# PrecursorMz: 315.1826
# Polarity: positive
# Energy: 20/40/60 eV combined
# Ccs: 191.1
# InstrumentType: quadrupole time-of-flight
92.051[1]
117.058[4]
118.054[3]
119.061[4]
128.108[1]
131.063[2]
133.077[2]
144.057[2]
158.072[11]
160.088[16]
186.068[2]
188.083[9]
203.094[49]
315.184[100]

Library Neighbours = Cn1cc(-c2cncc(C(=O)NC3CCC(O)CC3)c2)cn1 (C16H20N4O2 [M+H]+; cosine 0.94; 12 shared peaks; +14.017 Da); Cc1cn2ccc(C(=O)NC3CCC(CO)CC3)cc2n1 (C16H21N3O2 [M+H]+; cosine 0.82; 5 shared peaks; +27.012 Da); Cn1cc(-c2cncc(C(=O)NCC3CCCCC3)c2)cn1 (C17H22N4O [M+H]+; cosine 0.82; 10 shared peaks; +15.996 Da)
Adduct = [M+H]+
Candidate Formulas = C10H22N10S (+1.2 ppm), C17H22N4O2 (+3.3 ppm), C14H26ClF3N2 (+5.3 ppm), C9H26N6O4S (+5.4 ppm); 27 CHNOPSFCl formulas within 10 ppm
Formula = C17H22N4O2
Fragments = 203.094 C10H11N4O+, 188.083 C10H10N3O+, 160.088 C9H10N3+, 158.072 C9H8N3+, 119.061 C7H7N2+
Smiles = Cn1cc(-c2cncc(C(=O)NC3CCC(CO)CC3)c2)cn1
Name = 5-(1-methyl-1H-pyrazol-4-yl)-N-[(1r,4r)-4-(hydroxymethyl)cyclohexyl]pyridine-3-carboxamide
